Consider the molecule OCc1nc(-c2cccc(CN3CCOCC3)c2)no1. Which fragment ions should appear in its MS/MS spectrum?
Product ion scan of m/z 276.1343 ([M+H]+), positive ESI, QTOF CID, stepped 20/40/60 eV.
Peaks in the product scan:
strong (>30%): 189.066 [C10H9N2O2+] 276.135 [C14H18N3O3+]
medium (5-30%): 89.039 [C7H5+] 104.050 [C7H6N+] 116.050 [C8H6N+] 131.061 [C8H7N2+] 132.045
weak (<5%): 77.039 [C6H5+] 86.061 [C4H8NO+]
Collision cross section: 170.9
